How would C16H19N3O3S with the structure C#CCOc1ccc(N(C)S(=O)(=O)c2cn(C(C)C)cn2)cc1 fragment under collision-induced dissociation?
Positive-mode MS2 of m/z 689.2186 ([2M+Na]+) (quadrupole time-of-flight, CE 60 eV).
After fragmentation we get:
132.0669,52
133.0745,100
160.0760,14
356.1038,62
